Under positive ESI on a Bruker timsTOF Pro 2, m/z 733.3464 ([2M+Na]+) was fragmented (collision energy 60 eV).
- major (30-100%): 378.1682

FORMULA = C21H25NO4
